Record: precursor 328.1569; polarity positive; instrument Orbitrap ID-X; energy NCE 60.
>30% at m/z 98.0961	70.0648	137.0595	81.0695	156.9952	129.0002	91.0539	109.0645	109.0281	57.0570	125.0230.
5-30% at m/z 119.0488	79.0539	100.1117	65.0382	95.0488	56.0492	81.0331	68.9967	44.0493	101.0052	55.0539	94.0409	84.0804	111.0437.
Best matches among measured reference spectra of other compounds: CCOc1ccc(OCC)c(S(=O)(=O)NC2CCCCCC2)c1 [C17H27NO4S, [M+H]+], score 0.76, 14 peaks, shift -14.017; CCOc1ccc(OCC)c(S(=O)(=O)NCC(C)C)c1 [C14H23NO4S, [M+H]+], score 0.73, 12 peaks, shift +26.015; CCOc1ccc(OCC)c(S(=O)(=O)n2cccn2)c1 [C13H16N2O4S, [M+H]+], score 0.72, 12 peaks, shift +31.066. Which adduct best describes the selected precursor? [M+H]+. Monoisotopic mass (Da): 327.1504. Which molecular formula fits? C16H25NO4S. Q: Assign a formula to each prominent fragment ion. 137.0595 C8H9O2+, 129.0002 C5H5O2S+, 98.0961 C6H12N+, 81.0695 C6H9+, 70.0648 C4H8N+. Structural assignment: CCOc1ccc(OCC)c(S(=O)(=O)N2CCCCCC2)c1. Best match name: 1-(2,5-diethoxyphenyl)sulfonylazepane.
